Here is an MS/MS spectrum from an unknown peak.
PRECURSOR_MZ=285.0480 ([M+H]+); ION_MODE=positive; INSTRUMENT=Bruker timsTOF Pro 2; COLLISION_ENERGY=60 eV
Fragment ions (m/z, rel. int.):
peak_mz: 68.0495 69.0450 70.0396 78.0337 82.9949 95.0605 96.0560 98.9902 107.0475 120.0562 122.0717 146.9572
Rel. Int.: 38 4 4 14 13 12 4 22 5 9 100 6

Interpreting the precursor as [M+H]+ gives M = 285.0480 - 1.0073, i.e. 284.0407 Da.
Accurate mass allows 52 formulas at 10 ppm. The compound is C10H12N4O2S2 (+2.0 ppm, 7 rings plus double bonds).
Going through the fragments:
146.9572 C4H3O2S2+, loss of C6H10N4
122.0717 C6H8N3+, loss of C4H5NO2S2
120.0562 C6H6N3+, loss of C4H7NO2S2
96.0560 C4H6N3+, loss of C6H7NO2S2
95.0605 C5H7N2+, loss of C5H6N2O2S2
82.9949 C4H3S+, loss of C6H10N4O2S
68.0495 C4H6N+, loss of C6H7N3O2S2
Putative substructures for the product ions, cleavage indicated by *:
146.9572 *S(=O)(=O)c1cccs1
122.0717 *C1CCCn2ncnc21
120.0562 *C1CCCn2ncnc21
96.0560 *CCn1ncnc1*
The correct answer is N-{5H,6H,7H,8H-[1,2,4]triazolo[1,5-a]pyridin-8-yl}thiophene-2-sulfonamide, C10H12N4O2S2, SMILES O=S(=O)(NC1CCCn2ncnc21)c1cccs1.
